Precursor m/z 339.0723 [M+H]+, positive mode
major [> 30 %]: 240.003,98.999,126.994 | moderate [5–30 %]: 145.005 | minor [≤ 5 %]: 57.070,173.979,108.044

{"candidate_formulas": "C15H18Cl2F2O2 (-0.5 ppm), C13H14ClF3N2O3 (+1.5 ppm), C19H15ClN2S (+1.7 ppm), C8H15Cl2F3N6O (+4.1 ppm), C7H15ClF3N6O2P (+4.6 ppm); 54 CHNOPSFCl formulas within 5 ppm", "formula": "C13H14ClF3N2O3", "fragments": "240.003 C8H6ClF3NO2+, 98.999 C5H4Cl+, 57.070 C4H9+", "diagnostic_ions": "57.070 = butyl cation", "groups": "urea; benzene ring; trifluoromethyl; aryl chloride", "smiles": "CCC(C)NC(=O)NC1(C(F)(F)F)Oc2ccc(Cl)cc2O1", "instrument": "Orbitrap ID-X", "collision_energy": "merged NCE 20/30/60"}
